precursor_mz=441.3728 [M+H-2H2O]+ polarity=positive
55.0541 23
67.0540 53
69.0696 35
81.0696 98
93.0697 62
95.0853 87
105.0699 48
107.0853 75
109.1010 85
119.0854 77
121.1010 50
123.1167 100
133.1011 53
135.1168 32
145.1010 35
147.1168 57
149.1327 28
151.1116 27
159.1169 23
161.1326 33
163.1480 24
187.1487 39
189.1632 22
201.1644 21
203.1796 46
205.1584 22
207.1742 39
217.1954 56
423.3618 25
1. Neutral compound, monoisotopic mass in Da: 476.3866
2. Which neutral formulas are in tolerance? C30H52O4 (+0.2 ppm), C21H46F2N10 (-1.8 ppm), C27H53FO5 (-2.2 ppm), C23H49FN6O3 (+3.4 ppm); 11 CHNOPSFCl formulas within 5 ppm
3. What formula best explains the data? C30H52O4
4. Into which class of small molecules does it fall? Triterpenoids
5. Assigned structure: CC(C)=CCCC(C)(O)C1CCC2(C)C1C(O)CC1C3(C)CCC(O)C(C)(C)C3C(O)CC12C
6. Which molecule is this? Protopanaxatriol
7. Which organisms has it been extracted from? Panax ginseng
8. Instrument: Orbitrap ID-X
9. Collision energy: NCE 20/30/60 merged
